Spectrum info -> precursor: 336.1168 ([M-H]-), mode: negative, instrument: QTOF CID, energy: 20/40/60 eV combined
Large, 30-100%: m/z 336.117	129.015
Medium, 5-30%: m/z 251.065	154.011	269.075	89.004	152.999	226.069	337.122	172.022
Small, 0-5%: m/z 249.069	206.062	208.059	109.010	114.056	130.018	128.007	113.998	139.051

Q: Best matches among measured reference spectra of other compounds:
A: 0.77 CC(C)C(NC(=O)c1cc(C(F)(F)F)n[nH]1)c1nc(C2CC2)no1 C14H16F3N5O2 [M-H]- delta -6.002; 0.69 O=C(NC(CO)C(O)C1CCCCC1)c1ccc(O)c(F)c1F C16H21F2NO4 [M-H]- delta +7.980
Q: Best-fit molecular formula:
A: C16H17F2N3O3
Q: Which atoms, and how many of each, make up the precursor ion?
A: C16H16F2N3O3-
Q: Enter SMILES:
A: n1c(C2CC2)noc1C(NC(=O)c1c(O)cc(F)cc1F)C(C)C
Q: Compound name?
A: N-[1-(3-cyclopropyl-1,2,4-oxadiazol-5-yl)-2-methylpropyl]-2,4-difluoro-6-hydroxybenzamide
